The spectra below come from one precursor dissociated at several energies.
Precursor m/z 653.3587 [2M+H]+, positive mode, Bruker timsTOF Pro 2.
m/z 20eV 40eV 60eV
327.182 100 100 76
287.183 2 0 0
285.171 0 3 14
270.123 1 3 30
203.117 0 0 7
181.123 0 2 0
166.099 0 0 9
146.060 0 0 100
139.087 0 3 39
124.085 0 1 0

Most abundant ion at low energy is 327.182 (C18H23N4O2+); at high energy it is 146.060 (C9H8NO+).
Which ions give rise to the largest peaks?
327.182 C18H23N4O2+, 285.171 C16H21N4O+, 270.123 C15H16N3O2+, 146.060 C9H8NO+, 139.087 C7H11N2O+
Which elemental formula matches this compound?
C18H22N4O2
Which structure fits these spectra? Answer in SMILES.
COc1cc(CN2CCCC(c3nnc(C)o3)C2C)ccc1C#N
